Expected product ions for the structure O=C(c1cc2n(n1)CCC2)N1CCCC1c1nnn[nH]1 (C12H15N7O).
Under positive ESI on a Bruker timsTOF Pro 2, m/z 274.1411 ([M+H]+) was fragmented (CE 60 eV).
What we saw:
135.0560/100.0 <C7H7N2O+>
77.0389/28.5
79.0181/6.8 <C5H3O+>
80.0499/2.3 <C5H6N+>
CCS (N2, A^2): 160.1
